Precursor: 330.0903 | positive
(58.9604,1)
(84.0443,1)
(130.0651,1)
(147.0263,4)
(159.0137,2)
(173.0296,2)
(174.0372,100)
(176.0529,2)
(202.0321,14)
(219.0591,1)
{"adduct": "[M+H]+", "formula": "C16H15N3O3S", "fragments": "202.0321 C11H8NOS+; 174.0372 C10H8NS+", "rdbe": "11", "smiles": "Cc1csc(-c2cccc(C(=O)NC3CCC(=O)NC3=O)c2)n1", "instrument": "Orbitrap ID-X", "collision_energy": "NCE 60%"}
